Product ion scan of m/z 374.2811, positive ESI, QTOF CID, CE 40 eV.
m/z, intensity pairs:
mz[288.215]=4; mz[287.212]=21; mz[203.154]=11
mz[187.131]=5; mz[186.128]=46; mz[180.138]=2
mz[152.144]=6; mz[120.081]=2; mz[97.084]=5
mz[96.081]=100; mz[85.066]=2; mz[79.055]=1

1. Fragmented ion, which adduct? [M+H]+
2. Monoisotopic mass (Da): 373.2729
3. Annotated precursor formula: C22H36N3O2+
4. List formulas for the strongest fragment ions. 287.212 C18H27N2O+, 203.154 C13H19N2+, 186.128 C13H16N+, 152.144 C10H18N+, 96.081 C6H10N+
5. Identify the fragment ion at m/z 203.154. C13H19N2+
6. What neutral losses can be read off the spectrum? C4H9NO (morpholine) to 287.212
7. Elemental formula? C22H35N3O2
8. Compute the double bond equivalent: 7
9. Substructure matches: amide, tertiary amine, aniline nitrogen, benzene ring, piperidine, morpholine
10. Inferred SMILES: c1ccc(NCC2CCN(C(=O)CC(C)C)CC2)c(CN2CCOCC2)c1
